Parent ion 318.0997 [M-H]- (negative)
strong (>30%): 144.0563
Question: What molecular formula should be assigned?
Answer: C17H13N5O2
Question: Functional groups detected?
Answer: urea; benzene ring; pyridine
Question: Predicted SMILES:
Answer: O=C(Nc1ccc2nc(C)oc2c1)Nc1ccnc2cccnc12
Question: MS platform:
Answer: Orbitrap ID-X
Question: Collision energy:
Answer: NCE 60
